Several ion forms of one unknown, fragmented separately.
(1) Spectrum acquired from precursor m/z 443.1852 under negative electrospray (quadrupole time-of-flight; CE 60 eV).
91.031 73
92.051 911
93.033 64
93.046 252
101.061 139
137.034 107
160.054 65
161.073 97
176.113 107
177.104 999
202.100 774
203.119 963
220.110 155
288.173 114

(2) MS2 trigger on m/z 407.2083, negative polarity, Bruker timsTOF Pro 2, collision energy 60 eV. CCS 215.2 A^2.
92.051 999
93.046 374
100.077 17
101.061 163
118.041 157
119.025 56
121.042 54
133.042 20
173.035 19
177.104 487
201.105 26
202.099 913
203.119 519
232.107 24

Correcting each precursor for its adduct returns 408.2158 from 443.1852 as [M+Cl]-; 408.2156 from 407.2083 as [M-H]-.
Which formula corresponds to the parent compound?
C23H28N4O3
Which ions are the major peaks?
from the [M+Cl]- precursor, 203.119 C12H15N2O-, 177.104 C10H13N2O-, 161.073 C9H9N2O-, 93.046 C5H5N2-, 92.051 C6H6N-
Enter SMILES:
CC(C)(C)C(=O)Nc1ccncc1C(=O)N1CCC(C(=O)Nc2ccccc2)CC1
